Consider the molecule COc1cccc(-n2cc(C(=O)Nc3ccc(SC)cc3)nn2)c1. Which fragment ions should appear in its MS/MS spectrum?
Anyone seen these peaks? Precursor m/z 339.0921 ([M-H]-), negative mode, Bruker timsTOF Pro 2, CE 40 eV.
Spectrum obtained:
'107.0496','3' = C7H7O-
'116.0506','2'
'123.0150','45' = C6H5NS-
'131.0375','100'
'146.0615','48'
'147.0149','69' = C8H5NS-
'253.0423','10'
'296.0589','2'
